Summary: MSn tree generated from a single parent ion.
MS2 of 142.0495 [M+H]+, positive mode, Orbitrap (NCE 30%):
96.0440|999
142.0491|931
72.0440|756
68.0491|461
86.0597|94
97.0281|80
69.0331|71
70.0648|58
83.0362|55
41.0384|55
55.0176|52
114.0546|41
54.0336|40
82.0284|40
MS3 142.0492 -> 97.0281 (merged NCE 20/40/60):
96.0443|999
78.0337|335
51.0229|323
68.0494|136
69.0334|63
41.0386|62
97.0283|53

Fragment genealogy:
C6H8NO3+ -(CH3NO)-> C5H5O2+
Formula: C6H7NO3
Smiles: O=C(O)CCc1cnco1
